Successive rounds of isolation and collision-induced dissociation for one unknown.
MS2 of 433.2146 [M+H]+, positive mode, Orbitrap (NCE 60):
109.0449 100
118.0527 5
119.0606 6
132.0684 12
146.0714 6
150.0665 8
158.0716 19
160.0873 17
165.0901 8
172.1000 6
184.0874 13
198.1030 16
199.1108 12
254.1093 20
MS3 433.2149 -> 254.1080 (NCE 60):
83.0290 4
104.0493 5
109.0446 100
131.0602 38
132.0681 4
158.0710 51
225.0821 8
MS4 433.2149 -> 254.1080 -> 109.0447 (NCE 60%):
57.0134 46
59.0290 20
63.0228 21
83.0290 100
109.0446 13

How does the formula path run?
C24H26FN6O+ -(C9H13N3O)-> C15H13FN3+ -(C8H7N3)-> C7H6F+
formula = C24H25FN6O
class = Organoheterocyclic compounds > Benzimidazoles
smiles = CN(c1nccc(=O)[nH]1)C1CCN(c2nc3ccccc3n2Cc2ccc(F)cc2)CC1
name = Mizolastine
